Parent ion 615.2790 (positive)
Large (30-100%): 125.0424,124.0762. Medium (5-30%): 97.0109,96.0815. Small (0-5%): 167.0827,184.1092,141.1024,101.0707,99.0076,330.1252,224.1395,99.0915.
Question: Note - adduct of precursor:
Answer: [2M+H]+
Question: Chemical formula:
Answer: C15H21N3O2S
Question: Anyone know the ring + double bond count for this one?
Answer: 7
Question: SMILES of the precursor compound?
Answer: CCC(NC(=O)NC1CC(=O)N(C2CC2)C1)c1cccs1
Question: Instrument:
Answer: Bruker timsTOF Pro 2
Question: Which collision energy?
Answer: 60 eV
Question: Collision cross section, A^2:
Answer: 238.7
